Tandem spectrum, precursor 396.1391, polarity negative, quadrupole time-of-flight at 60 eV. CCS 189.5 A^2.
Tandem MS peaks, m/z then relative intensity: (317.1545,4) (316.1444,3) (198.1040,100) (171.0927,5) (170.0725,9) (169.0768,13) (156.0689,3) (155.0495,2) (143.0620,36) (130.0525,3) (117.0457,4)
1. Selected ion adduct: [M-H]-
2. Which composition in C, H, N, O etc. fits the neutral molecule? C21H23N3O3S
3. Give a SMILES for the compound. CS(=O)(=O)Cc1cccc(C(=O)N2CCCC(c3nc4ccccc4[nH]3)C2)c1
